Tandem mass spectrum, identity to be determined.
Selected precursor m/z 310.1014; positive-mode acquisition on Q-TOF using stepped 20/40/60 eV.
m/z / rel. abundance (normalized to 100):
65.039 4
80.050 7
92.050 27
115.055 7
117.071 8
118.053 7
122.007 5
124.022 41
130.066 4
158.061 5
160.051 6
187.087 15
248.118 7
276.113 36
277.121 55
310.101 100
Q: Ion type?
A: [M+H]+
Q: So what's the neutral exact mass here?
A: 309.0936
Q: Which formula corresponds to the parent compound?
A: C17H15N3OS
Q: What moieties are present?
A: thioether, benzene ring, pyridine, pyrimidine
Q: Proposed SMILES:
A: Cc1c(-c2ccccc2)[nH]c(SCc2ccccn2)nc1=O
